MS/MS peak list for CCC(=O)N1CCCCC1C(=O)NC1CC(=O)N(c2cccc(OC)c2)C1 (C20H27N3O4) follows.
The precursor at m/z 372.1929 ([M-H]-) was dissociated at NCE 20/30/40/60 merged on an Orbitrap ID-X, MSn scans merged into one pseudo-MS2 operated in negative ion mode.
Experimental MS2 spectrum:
mz: [41.9983,127.0876,144.0454,165.1031,173.0480,188.0714,316.1664,372.1927]
y: [35,85,61,54,66,100,92,64]
label: ["CNO-","C6H11N2O-","C9H6NO-","C9H13N2O-","C10H7NO2-","C11H10NO2-","C17H22N3O3-","C20H26N3O4-"]
